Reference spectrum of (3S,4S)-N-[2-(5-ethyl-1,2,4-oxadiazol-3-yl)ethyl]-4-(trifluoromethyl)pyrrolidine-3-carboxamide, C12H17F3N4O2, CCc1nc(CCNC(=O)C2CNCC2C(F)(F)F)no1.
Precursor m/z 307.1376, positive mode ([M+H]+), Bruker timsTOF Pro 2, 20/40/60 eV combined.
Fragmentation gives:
(307.1384 : 100) C12H18F3N4O2+;
(289.1280 : 14) C12H16F3N4O+;
(278.1121 : 16) C11H15F3N3O2+;
(223.0813 : 3);
(222.0859 : 22) C8H11F3N3O+;
(166.0482 : 37) C6H7F3NO+;
(154.0982 : 28);
(142.0981 : 14) C6H12N3O+;
(138.0535 : 43) C5H7F3N+;
(137.0216 : 15) C5H4F3O+;
(125.0718 : 3);
(118.0471 : 2) C5H6F2N+;
(109.0268 : 11) C4H4F3+;
(98.0722 : 31) C4H8N3+;
(98.0411 : 12);
(91.0362 : 4) C4H5F2+;
(89.0205 : 6) C4H3F2+;
(86.0721 : 8) C3H8N3+
